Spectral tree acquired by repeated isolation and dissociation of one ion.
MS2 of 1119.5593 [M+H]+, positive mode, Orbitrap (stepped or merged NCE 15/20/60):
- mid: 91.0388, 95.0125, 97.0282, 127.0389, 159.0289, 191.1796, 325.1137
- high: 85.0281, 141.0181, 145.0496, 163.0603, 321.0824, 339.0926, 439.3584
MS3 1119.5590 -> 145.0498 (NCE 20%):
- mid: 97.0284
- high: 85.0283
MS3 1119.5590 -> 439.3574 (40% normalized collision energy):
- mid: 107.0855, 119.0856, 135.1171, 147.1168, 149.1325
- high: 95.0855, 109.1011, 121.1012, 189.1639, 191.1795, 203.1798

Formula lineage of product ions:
C54H87O24+ -(C48H78O20)-> C6H9O4+
Q: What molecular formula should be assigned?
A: C54H86O24
Q: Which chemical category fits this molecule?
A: Lipids and lipid-like molecules > Prenol lipids > Terpene glycosides
Q: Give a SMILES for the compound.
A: CC1(C)CCC2(C(=O)OC3OC(CO)C(O)C(O)C3O)CCC3(C)C(=CCC4C5(C)CCC(OC6OC(C(=O)O)C(OC7OC(CO)C(O)C(O)C7O)C(OC7OC(CO)C(O)C(O)C7O)C6O)C(C)(C)C5CCC43C)C2C1
